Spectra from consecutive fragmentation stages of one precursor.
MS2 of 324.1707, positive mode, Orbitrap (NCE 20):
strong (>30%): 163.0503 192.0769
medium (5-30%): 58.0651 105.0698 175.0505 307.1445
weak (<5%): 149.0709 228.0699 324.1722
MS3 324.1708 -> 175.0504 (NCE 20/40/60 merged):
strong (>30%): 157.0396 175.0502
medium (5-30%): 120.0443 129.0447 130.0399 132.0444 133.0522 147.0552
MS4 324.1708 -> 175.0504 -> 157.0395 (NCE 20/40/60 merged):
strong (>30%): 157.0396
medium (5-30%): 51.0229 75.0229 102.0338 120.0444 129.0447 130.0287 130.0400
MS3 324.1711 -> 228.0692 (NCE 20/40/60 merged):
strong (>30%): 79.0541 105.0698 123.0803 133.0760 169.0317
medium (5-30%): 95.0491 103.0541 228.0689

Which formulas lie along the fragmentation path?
C19H22N3O2+ -(C10H15N)-> C9H7N2O2+ -(H2O)-> C9H5N2O+
C19H22N3O2+ -(C3H14NO2)-> C16H8N2+
By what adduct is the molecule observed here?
[M+H]+
Formula:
C19H21N3O2
SMILES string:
CC1(C)CN(C(=O)Nc2cccc(C(N)=O)c2)C1c1ccccc1
